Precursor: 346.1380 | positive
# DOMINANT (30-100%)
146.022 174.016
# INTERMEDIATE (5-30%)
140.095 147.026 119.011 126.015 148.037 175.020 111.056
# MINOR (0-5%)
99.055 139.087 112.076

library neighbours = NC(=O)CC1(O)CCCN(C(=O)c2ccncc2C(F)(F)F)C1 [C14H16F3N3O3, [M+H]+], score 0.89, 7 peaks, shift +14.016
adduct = [M+H]+
candidate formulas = C15H18F3N3O3 (+2.0 ppm), C11H20N7O4P (-2.1 ppm), C12H23Cl2F2N5 (+2.5 ppm), C20H24ClNS (-3.1 ppm), C13H17F6N3O (+9.1 ppm); 67 CHNOPSFCl formulas within 10 ppm
formula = C15H18F3N3O3
precursor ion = C15H19F3N3O3+
rdbe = 7
smiles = COCCN1CCCN(C(=O)c2ccncc2C(F)(F)F)CC1=O
instrument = Bruker timsTOF Pro 2
collision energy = 60 eV
ccs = 170.2
